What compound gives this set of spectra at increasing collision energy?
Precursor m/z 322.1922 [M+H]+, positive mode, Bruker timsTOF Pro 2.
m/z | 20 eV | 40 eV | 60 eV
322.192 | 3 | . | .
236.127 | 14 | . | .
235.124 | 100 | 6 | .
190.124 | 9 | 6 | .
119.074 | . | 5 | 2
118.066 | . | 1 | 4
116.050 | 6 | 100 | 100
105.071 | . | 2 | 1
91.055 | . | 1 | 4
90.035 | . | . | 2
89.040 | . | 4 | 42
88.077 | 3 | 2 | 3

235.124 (C16H15N2+) is most intense at low collision energy but is overtaken by 116.050 (C8H6N+) at high collision energy.
Q: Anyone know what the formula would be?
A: C20H23N3O
Q: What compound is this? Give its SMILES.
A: N#Cc1ccc(CNCC(c2ccccc2)N2CCOCC2)cc1
